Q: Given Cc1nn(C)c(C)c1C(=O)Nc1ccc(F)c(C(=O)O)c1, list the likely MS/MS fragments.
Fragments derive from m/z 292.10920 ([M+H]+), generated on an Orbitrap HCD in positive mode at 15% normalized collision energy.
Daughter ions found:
          MZ       I(rel)          Ion
   111.09146            6     C6H11N2+
   137.07075           31     C7H9N2O+
   274.09879            8 C14H13FN3O2+
   292.10919          100 C14H15FN3O3+
